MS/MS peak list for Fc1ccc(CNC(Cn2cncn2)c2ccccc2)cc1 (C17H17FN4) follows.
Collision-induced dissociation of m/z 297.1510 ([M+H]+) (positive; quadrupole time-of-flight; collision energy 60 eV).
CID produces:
109.045	100	C7H6F+
83.030	26
91.055	25	C7H7+
103.055	15	C8H7+
77.039	11	C6H5+
118.066	4	C8H8N+
89.039	3	C7H5+
